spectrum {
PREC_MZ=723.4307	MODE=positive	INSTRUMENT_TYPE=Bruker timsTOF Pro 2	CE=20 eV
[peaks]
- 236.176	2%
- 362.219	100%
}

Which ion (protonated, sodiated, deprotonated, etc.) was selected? [2M+H]+
MolecularFormula: C18H27N5O3
Fragmentation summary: 362.219 C18H28N5O3+
Functional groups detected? amide, urea
SMILES: CC(C)Cc1c[nH]c(C(=O)N2CC(N(C)C(=O)C3(NC(N)=O)CC3)C2)c1
